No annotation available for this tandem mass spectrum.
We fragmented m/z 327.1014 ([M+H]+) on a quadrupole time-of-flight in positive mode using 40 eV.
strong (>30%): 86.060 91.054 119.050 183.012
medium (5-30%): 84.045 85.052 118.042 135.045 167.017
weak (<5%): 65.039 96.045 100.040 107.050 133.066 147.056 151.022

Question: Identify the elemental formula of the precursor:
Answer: C14H19N2O5S+
Question: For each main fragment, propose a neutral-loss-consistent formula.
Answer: 119.050 C8H7O+, 91.054 C7H7+, 86.060 C4H8NO+
Question: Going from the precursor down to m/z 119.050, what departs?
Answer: C6H12N2O4S
Question: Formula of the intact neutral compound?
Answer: C14H18N2O5S
Question: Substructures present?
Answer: amide; sulfonamide; benzene ring; morpholine
Question: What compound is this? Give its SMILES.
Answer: CNC(=O)C1CN(S(=O)(=O)c2cccc3c2OCC3)CCO1
